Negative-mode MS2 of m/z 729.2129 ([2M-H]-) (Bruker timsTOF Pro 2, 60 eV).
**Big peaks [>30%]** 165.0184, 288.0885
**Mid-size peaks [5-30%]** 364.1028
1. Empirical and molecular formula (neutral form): C18H20FNO4S
2. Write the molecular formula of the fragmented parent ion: C36H39F2N2O8S2-
3. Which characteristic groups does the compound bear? carboxylic acid; amide; methoxy; benzene ring; piperidine; thiophene; aryl fluoride
4. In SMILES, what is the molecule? COCC1(C(=O)O)CCN(C(=O)c2sc3cc(F)ccc3c2C)CC1
